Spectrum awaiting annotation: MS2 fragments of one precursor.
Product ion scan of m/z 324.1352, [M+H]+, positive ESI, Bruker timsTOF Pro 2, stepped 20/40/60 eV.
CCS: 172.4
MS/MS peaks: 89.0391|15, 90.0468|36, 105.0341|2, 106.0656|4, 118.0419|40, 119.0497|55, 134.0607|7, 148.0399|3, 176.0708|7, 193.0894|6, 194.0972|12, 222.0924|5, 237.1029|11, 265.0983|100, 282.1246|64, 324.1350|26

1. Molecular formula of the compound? C18H17N3O3
2. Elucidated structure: CC(=O)NCc1ccc(C(=O)Nc2ccc3c(c2)C(=O)NC3)cc1
